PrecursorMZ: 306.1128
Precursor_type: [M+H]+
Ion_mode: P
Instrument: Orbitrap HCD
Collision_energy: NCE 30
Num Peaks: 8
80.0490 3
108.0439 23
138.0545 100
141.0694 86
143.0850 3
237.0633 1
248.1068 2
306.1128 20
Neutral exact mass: 305.1052
To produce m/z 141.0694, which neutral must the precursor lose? C8H7NO3
Write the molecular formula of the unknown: C19H15NO3
Substructures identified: amide, benzene ring
Structure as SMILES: c12ccccc1cc(CC(=O)Nc1ccc3c(c1)OCO3)cc2
